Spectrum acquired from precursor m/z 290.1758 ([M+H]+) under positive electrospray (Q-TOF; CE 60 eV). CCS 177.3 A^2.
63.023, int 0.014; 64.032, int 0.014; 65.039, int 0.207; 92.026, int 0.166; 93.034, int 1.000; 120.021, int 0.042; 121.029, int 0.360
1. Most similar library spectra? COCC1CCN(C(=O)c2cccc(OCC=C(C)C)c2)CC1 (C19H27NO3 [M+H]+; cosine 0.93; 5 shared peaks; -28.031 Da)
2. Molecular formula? C17H23NO3
3. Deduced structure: CC(C)=CCOc1cccc(C(=O)NCC2CCOC2)c1
